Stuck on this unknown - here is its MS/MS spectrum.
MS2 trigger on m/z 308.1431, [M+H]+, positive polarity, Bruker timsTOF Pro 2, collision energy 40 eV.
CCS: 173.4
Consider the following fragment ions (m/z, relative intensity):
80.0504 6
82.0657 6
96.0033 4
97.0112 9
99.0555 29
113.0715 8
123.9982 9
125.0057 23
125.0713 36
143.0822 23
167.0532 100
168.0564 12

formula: C15H21N3O2S
smiles: CC(C)Cc1ccc(C(=O)N2CC(N3CCNC3=O)C2)s1
